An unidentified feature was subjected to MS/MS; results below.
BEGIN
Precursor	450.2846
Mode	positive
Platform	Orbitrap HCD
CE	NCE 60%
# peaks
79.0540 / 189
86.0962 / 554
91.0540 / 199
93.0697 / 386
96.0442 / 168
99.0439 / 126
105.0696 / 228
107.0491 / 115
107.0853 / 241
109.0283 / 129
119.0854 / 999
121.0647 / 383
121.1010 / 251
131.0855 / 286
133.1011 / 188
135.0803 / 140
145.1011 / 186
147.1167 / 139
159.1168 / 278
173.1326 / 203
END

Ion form [M+H]+; neutral M computed as 450.2846 - 1.0073 = 449.2773.
Considering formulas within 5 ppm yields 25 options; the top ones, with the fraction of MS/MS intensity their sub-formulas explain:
C25H39NO6 -0.9 ppm, 100%
C26H40FNO2S +2.1 ppm, 100%
C26H35N5O2 -3.9 ppm, 100%
Peak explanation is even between C25H39NO6 and C26H35N5O2. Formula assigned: C25H39NO6 (-0.9 ppm, RDBE 7).
Formulas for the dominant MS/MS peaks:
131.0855 C10H11+, loss of C15H29NO6
121.0647 C8H9O+, loss of C17H31NO5
119.0854 C9H11+, loss of C16H29NO6
93.0697 C7H9+, loss of C18H31NO6
86.0962 C5H12N+, loss of C20H28O6
Each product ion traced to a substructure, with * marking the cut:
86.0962 *NC(*)CC(C)C
So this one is Amiaspochalasin I, C25H39NO6, with SMILES COC(=O)C=CC(O)C(O)CCC(C)=CC1C=C(C)C(C)C2C(CC(C)C)NC(=O)C12O.
NP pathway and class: Alkaloids; Pseudoalkaloids
Typical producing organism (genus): Aspergillus
